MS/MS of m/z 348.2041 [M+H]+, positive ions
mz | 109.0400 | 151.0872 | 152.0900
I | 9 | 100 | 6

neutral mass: 347.1957
candidate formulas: C17H25N5O3 (+3.1 ppm), C14H29ClF3N3O (+4.9 ppm), C14H29N5O3S (-6.6 ppm), C12H25F4N5O2 (+6.9 ppm), C22H25N3O (-8.5 ppm); 24 CHNOPSFCl formulas within 10 ppm
formula: C17H25N5O3
precursor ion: C17H26N5O3+
fragments: 151.0872 C8H11N2O+; 109.0400 C5H5N2O+
groups: amide, morpholine, pyrazole
smiles: Cc1c(C(=O)N2CCOCC2c2nnc(C(C)C)o2)cnn1C(C)C
instrument: Bruker timsTOF Pro 2
collision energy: 20 eV
ccs: 187.5
